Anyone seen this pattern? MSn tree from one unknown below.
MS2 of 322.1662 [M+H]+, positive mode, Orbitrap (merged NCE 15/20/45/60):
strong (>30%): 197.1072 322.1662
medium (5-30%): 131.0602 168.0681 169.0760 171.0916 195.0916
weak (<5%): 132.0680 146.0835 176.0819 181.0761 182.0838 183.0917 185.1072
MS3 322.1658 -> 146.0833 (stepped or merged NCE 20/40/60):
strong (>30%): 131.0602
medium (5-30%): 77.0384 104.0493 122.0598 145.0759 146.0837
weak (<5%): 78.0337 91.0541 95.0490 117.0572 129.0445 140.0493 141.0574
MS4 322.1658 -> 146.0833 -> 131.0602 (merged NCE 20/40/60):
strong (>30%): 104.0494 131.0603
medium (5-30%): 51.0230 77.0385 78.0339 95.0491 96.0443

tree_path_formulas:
C18H20N5O+ -(C9H10N3O)-> C9H10N2+ -(CH3)-> C8H7N2+
Q: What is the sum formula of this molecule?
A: C18H19N5O
Q: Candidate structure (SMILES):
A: COc1cc(N2CCC(c3ccc4cccnc4n3)CC2)ncn1
